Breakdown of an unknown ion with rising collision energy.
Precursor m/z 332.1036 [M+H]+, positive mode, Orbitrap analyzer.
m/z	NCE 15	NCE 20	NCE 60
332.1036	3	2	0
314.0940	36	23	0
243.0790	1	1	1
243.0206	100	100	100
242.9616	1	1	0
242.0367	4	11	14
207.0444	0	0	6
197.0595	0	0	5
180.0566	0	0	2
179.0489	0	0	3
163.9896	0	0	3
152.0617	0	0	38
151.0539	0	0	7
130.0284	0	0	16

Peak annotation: 314.0940 C18H17ClNO2+, 243.0206 C14H8ClO2+, 242.0367 C14H9ClNO+, 152.0617 C12H8+, 130.0284 C8H4NO+
Which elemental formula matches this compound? C18H18ClNO3
Top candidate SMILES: c1cccc(C(=O)NC(CC)CO)c1C(=O)c1ccc(Cl)cc1
